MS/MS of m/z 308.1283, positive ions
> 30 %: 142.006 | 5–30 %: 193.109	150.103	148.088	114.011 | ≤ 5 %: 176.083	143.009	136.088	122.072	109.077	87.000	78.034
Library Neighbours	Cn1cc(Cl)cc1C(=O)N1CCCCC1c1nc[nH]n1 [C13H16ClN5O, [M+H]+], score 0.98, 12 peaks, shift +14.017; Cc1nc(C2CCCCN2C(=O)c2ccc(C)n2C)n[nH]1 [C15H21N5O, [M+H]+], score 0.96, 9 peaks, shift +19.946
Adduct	[M+H]+
Formula	C14H18ClN5O
Name	1-(4-chloro-1-methyl-1H-pyrrole-2-carbonyl)-2-(5-methyl-1H-1,2,4-triazol-3-yl)piperidine
Smiles	Cc1nc(C2CCCCN2C(=O)c2cc(Cl)cn2C)n[nH]1
Instrument	Bruker timsTOF Pro 2
Collision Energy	40 eV
Ccs	171.9
